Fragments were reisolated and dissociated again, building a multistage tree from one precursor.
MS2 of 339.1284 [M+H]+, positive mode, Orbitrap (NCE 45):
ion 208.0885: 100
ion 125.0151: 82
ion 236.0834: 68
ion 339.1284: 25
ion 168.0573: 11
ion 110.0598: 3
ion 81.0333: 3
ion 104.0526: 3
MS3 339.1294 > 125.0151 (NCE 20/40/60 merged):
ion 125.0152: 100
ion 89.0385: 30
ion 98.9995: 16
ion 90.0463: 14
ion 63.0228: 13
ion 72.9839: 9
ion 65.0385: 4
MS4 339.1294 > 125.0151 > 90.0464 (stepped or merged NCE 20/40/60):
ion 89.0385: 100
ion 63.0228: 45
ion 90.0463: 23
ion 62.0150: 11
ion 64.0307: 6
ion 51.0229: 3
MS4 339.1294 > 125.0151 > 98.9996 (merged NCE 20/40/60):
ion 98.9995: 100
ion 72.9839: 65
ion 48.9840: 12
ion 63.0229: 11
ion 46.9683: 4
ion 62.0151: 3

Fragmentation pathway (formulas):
C17H24ClN2OS+ -(C10H18N2OS)-> C7H6Cl+ -(Cl)-> C7H6+
C17H24ClN2OS+ -(C10H18N2OS)-> C7H6Cl+ -(C2H2)-> C5H4Cl+
Candidate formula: C17H23ClN2OS. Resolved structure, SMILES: Clc1ccccc1CN1CCCC(C(=O)N2CCSCC2)C1.
